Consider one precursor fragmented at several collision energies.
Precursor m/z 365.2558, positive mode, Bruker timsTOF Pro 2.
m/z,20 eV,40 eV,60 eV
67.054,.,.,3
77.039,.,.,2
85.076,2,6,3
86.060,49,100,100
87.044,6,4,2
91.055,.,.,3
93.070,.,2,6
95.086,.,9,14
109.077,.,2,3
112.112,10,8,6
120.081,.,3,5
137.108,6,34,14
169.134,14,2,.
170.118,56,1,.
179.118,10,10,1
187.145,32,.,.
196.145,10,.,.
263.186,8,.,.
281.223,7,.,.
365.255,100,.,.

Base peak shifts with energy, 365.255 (C19H33N4O3+) first, then 86.060 (C4H8NO+) at the top of the ramp.
1. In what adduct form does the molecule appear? [M+H]+
2. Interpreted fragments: 196.145 C10H18N3O+, 187.145 C9H19N2O2+, 170.118 C9H16NO2+, 169.134 C9H17N2O+, 137.108 C8H13N2+, 95.086 C7H11+, 86.060 C4H8NO+
3. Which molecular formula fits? C19H32N4O3
4. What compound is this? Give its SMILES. Cc1nc(C2(NC(=O)CCCNC(=O)C(C)(C)C)CCCCCC2)no1
5. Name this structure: 4-(2,2-dimethylpropanamido)-N-[1-(5-methyl-1,2,4-oxadiazol-3-yl)cycloheptyl]butanamide
